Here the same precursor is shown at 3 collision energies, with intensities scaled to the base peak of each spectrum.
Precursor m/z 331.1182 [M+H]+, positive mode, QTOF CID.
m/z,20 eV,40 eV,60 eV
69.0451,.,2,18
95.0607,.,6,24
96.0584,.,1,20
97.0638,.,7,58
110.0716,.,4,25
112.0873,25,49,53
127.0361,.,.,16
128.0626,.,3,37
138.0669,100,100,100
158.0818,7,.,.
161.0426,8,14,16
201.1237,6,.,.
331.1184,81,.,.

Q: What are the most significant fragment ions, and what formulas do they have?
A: 138.0669 C6H8N3O+, 112.0873 C5H10N3+, 110.0716 C5H8N3+, 95.0607 C5H7N2+
Q: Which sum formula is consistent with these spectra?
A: C14H14F4N4O
Q: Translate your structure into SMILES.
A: Cc1cc(NC(=O)NC(c2ccc(F)cc2)C(F)(F)F)n(C)n1
